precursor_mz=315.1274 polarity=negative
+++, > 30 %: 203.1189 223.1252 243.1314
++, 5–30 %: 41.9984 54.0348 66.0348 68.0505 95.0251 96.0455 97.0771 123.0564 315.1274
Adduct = [M-H]-
Neutral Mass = 316.1347
Formula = C13H18F2N4O3
Fragments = 96.0455 C5H6NO-, 68.0505 C4H6N-, 66.0348 C4H4N-, 54.0348 C3H4N-, 41.9984 CNO-
Diagnostic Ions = 41.9984 = cyanate
Rdbe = 6
Smiles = C1(C(C)NC(=O)c2cn(CC(=O)O)nn2)CCC(F)(F)CC1
Instrument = Orbitrap ID-X, MSn scans merged into one pseudo-MS2
Collision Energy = merged NCE 20/30/40/60
